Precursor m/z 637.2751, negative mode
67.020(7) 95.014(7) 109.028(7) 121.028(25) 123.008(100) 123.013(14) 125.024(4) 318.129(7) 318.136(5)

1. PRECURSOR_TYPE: [2M-H]-
2. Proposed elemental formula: C17H21NO5
3. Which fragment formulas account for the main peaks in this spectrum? 123.008 C6H3O3-; 121.028 C7H5O2-; 109.028 C6H5O2-; 95.014 C5H3O2-; 67.020 C4H3O-
4. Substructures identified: amide; phenol; benzene ring
5. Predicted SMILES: O=C(C1COc2ccc(O)cc2O1)N1CC(C2CCOCC2)C1
6. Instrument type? Bruker timsTOF Pro 2
7. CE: 60 eV
8. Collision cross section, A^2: 241.0
